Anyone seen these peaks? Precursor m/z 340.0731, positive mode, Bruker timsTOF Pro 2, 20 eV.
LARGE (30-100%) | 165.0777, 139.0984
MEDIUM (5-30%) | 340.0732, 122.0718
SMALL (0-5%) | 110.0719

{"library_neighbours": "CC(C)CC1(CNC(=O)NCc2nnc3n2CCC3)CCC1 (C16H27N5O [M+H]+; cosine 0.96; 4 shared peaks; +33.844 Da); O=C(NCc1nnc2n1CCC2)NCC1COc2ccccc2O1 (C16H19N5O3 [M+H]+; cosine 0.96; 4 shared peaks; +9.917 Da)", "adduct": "[M+H]+", "formula": "C14H15Cl2N5O", "precursor_ion": "C14H16Cl2N5O+", "rdbe": "9", "smiles": "O=C(NCc1ccc(Cl)cc1Cl)NCc1nnc2n1CCC2"}
